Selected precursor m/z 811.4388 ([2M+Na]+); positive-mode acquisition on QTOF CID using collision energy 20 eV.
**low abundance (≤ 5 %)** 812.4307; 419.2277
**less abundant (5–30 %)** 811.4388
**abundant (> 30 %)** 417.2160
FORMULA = C24H30N2O3
